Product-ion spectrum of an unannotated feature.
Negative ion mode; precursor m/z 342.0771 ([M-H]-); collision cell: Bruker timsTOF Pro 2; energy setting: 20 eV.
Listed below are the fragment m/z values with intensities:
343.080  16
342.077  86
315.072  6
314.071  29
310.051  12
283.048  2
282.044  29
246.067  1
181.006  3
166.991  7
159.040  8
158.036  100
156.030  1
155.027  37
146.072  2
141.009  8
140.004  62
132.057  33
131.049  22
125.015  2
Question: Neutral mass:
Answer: 343.0836
Question: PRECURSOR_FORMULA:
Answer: C16H13ClN5O2-
Question: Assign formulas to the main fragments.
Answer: 310.051 C15H9ClN5O-; 181.006 C9H6ClO2-; 166.991 C8H4ClO2-; 155.027 C8H8ClO-; 131.049 C9H7O-
Question: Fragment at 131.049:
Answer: C9H7O-
Question: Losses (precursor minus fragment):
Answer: CH4O (methanol) to 310.051
Question: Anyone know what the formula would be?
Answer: C16H14ClN5O2
Question: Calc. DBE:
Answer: 12
Question: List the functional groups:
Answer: amide, methoxy, benzene ring, aryl chloride
Question: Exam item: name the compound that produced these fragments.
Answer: 2-(5-chloro-2-methoxyphenyl)-N-[3-(1H-1,2,3,4-tetrazol-1-yl)phenyl]acetamide
Question: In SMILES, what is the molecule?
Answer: COc1ccc(Cl)cc1CC(=O)Nc1cccc(-n2cnnn2)c1
